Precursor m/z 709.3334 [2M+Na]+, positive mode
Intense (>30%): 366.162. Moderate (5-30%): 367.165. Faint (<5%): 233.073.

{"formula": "C19H25N3OS", "fragments": "366.162 C19H25N3NaOS+", "smiles": "CC(NC(=O)N1CCc2ccccc2C1)c1nc(C(C)(C)C)cs1", "instrument": "Bruker timsTOF Pro 2", "collision_energy": "stepped 20/40/60 eV", "ccs": "261.9"}
